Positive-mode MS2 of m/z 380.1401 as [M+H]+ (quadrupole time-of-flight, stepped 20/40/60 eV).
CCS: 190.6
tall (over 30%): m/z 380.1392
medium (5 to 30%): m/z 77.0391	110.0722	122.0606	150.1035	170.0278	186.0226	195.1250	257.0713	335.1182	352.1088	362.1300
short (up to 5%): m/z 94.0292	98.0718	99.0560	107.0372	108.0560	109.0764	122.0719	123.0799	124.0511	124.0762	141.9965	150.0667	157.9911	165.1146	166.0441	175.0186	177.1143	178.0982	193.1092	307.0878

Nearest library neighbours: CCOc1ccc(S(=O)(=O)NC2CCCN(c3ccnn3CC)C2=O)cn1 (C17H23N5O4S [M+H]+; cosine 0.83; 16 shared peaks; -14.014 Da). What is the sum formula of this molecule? C16H21N5O4S. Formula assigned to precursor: C16H22N5O4S+. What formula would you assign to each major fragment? 335.1182 C15H19N4O3S+; 150.1035 C8H12N3+; 110.0722 C5H8N3+. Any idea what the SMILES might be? CCOc1ccc(S(=O)(=O)NC2CCCN(c3ccnn3C)C2=O)cn1.
